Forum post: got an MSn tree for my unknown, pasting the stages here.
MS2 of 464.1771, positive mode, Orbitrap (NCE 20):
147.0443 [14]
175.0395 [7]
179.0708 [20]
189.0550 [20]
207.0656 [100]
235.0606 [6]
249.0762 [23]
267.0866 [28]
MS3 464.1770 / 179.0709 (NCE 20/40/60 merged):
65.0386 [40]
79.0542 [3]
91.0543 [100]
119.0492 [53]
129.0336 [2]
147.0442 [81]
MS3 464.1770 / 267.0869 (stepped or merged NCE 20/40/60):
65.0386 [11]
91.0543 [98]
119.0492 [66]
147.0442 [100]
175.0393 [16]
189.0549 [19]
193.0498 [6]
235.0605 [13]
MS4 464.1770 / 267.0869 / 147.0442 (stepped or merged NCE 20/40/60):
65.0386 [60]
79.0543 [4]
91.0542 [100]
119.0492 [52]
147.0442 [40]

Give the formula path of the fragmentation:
C19H30NO12+, minus C9H19NO9 gives C10H11O3+
C19H30NO12+, minus C6H15NO6 gives C13H15O6+, minus C4H8O4 gives C9H7O2+
Adduct: [M+NH4]+
Formula: C19H26O12
Class: Lipids and lipid-like molecules > Prenol lipids > Terpene glycosides
Smiles: C(C)(=O)OCC1=CC(O)C2C(C(=O)OC)=COC(OC3OC(CO)C(O)C(O)C3O)C12
Name: Daphylloside
Reported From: Galium mollugo, Oldenlandia herbacea, Galium macedonicum, Galium album and others
